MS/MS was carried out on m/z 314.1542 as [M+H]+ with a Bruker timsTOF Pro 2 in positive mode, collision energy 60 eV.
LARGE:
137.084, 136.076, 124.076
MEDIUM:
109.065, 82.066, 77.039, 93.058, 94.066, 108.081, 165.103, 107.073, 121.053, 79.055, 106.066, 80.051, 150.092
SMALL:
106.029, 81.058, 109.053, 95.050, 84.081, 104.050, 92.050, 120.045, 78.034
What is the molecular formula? C14H23N3O3S. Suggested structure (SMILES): CCNS(=O)(=O)C1CCN(Cc2cc(OC)cc(C)n2)C1. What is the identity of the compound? N-ethyl-1-[(4-methoxy-6-methylpyridin-2-yl)methyl]pyrrolidine-3-sulfonamide.
